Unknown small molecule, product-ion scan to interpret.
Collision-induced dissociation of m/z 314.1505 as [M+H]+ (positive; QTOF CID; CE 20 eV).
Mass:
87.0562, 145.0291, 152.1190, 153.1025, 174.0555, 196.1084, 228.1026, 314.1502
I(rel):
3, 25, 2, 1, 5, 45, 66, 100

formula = C17H19N3O3
smiles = O=C(c1cc2ccccc2o1)N1CCC(N2CCNC2=O)CC1
